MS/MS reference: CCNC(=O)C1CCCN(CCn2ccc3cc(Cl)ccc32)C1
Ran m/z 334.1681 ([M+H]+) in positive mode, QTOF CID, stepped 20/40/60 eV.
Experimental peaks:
82.0661 3
96.0814 4
110.0969 21
115.0549 3
124.0763 3
126.0920 4
138.0921 5
143.0736 24
145.0889 5
169.1343 3
178.0424 25
180.0582 12
183.1500 22
261.1161 14
289.1110 9
334.1689 100
